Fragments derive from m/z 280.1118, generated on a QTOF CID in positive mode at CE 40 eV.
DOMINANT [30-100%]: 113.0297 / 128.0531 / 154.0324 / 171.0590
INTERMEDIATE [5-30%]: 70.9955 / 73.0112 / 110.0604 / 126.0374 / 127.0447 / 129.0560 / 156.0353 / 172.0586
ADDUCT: [M+H]+
FORMULA: C13H17N3O2S
GROUPS: amide; thiazole
SMILES: CCc1nc(C)c(C(=O)NCc2c(C)noc2C)s1
